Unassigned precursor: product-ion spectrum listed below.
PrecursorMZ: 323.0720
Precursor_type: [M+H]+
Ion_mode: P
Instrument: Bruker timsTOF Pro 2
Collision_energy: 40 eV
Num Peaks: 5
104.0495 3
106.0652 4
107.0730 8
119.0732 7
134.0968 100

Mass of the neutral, [M+H]+ basis: 323.0720 - 1.0073 = 322.0647 Da
Taking C16H16Cl2N2O from the 95 candidates at 10 ppm (+2.3 ppm error, RDBE 9).
Candidate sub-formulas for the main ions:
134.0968 C9H12N+, loss of C7H5Cl2NO
119.0732 C8H9N+, loss of C8H8Cl2NO
107.0730 C7H9N+, loss of C9H8Cl2NO
106.0652 C7H8N+, loss of C9H9Cl2NO
104.0495 C7H6N+, loss of C9H11Cl2NO
Taken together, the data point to N-(2,4-dichlorophenyl)-2-[methyl(phenyl)amino]propanamide (C16H16Cl2N2O; CC(C(=O)Nc1ccc(Cl)cc1Cl)N(C)c1ccccc1).
Caveat: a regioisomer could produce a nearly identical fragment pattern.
